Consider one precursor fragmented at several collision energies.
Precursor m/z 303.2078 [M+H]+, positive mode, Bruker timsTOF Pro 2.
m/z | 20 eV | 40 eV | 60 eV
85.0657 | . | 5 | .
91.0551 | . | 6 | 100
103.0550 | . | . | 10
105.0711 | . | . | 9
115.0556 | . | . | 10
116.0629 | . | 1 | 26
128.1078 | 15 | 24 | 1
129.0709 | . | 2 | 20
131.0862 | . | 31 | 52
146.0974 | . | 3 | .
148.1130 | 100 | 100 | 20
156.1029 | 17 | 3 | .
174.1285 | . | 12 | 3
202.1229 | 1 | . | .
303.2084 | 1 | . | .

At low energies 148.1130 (C10H14N+) dominates the spectrum; 91.0551 (C7H7+) does so at high energies.
Suggest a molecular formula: C18H26N2O2. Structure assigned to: 2,2-dimethyl-N-[1-oxo-1-(3-phenylpyrrolidin-1-yl)propan-2-yl]propanamide. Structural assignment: CC(NC(=O)C(C)(C)C)C(=O)N1CCC(c2ccccc2)C1.
